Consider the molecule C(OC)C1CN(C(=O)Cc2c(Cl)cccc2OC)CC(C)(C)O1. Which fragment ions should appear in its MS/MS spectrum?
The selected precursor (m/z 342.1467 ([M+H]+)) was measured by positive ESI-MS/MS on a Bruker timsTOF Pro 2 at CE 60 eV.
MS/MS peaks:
84.0819	21
89.0396	127
91.0551	71
99.0005	67
125.0158	999
127.0319	64
155.0265	151
Ion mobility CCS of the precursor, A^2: 177.1
